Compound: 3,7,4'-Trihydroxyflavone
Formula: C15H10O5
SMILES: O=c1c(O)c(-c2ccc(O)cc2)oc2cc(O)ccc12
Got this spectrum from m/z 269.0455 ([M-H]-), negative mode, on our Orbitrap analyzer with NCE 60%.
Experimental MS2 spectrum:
dominant, 30-100%: 239.0345; 223.0396; 211.0397; 195.0446; 93.0343; 92.0264; 91.0186 | intermediate, 5-30%: 269.0448; 251.0346; 224.0474; 213.0555; 196.0527; 169.0657; 167.0501; 123.0449; 121.0292
